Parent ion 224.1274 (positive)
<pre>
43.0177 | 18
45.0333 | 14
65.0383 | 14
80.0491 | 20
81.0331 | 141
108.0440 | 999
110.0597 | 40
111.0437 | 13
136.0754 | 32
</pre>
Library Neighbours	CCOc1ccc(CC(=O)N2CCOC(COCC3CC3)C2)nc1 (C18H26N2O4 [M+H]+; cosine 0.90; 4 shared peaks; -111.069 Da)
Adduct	[M+H]+
Formula	C12H17NO3
Class	Benzenoids > Benzene and substituted derivatives > Anilides
Smiles	CCOc1ccc(NC(=O)CC(C)O)cc1
Name	Bucetin
Instrument	Orbitrap ID-X
Collision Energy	60% (normalized)
